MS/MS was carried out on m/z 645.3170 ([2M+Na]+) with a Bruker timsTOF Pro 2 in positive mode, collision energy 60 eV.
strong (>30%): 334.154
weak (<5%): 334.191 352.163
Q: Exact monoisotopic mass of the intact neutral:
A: 311.1634
Q: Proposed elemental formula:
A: C18H21N3O2
Q: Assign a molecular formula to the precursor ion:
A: C36H42N6NaO4+
Q: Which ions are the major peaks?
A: 334.154 C18H21N3NaO2+
